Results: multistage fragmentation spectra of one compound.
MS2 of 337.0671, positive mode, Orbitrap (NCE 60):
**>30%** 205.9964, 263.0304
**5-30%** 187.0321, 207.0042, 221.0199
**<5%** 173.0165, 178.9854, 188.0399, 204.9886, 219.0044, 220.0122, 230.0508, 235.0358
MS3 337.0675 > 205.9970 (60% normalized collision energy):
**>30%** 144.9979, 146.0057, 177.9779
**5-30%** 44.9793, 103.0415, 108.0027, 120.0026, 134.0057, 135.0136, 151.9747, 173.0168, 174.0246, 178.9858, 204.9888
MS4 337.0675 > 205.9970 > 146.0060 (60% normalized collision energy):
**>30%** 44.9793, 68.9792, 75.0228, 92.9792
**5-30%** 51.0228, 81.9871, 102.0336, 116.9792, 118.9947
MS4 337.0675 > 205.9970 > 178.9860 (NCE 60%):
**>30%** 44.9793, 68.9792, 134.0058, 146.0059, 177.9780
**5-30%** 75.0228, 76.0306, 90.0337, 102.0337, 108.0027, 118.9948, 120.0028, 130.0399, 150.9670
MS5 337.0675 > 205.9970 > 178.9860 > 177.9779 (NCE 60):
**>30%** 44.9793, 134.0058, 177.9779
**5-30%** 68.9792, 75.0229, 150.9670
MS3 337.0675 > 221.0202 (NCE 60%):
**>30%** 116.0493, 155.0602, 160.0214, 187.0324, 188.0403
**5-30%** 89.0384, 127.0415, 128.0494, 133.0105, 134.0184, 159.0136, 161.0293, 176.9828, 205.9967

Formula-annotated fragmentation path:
C15H17N2O3S2+ -(C6H11O3)-> C9H6N2S2+ -(CH2NS)-> C8H4NS+
C15H17N2O3S2+ -(C6H11O3)-> C9H6N2S2+ -(CHN)-> C8H5NS2+ -(H)-> C8H4NS2+
C15H17N2O3S2+ -(C5H8O3)-> C10H9N2S2+
{"adduct": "[M+H]+", "formula": "C15H16N2O3S2", "smiles": "CCOC(=O)C1CCc2sc3ncnc(SCC(C)=O)c3c21"}
